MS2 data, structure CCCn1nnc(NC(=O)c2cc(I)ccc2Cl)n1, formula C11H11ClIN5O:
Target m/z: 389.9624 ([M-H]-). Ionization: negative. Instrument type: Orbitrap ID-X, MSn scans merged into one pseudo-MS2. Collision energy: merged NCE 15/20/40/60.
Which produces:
41.998 4 CNO-
81.046 3
124.051 7
126.905 100 I-
236.897 6 C6H3ClI-
270.937 3
325.979 5
361.956 19
